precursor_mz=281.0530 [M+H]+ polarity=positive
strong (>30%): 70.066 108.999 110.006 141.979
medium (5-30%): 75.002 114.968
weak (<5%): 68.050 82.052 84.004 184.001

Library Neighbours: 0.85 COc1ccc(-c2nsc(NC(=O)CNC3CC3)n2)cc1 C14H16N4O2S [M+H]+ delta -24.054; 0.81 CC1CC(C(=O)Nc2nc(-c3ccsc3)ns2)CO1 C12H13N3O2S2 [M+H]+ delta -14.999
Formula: C11H12N4OS2
Precursor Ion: C11H13N4OS2+
Fragments: 184.001 C6H6N3S2+, 70.066 C4H8N+, 68.050 C4H6N+
Rdbe: 8
Smiles: O=C(Nc1nc(-c2cccs2)ns1)C1CCCN1
Instrument: Bruker timsTOF Pro 2
Collision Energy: 60 eV
Ccs: 165.9
